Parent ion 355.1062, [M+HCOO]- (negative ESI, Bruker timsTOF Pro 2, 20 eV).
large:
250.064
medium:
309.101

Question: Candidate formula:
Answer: C15H19ClN2O3
Question: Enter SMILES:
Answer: Cc1ccc(Cl)cc1C(=O)N1CCCC(O)(CC(N)=O)C1
